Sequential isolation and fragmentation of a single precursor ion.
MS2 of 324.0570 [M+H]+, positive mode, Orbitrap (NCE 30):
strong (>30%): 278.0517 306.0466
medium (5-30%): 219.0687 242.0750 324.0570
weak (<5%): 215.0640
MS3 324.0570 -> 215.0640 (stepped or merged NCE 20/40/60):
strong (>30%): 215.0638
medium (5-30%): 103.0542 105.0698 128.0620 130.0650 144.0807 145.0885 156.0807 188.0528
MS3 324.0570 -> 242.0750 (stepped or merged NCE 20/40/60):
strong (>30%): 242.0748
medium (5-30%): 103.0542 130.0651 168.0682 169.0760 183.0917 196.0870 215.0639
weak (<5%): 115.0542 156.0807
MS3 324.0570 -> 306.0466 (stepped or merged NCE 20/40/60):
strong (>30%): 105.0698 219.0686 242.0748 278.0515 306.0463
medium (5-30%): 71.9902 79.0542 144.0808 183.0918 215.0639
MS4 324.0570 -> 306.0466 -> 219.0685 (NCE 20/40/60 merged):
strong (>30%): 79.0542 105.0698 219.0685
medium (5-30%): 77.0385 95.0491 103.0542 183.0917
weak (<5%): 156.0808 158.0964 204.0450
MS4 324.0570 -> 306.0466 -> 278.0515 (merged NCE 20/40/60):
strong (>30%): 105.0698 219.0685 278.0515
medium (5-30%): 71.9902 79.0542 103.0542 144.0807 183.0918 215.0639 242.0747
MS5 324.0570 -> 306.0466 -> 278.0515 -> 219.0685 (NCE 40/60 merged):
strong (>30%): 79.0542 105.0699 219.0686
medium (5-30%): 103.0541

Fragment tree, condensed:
C14H15ClN3O2S+ -(C2H4ClNO2)-> C12H11N2S+
C14H15ClN3O2S+ -(CH3ClO2)-> C13H12N3S+
C14H15ClN3O2S+ -(H2O)-> C14H13ClN3OS+ -(CO)-> C13H13ClN3S+ -(CHNS)-> C12H12ClN2+
Formula:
C14H14ClN3O2S
Name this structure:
Pirinixic acid
Translate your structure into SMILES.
n1c(Cl)cc(Nc2cccc(C)c2C)nc1SCC(=O)O
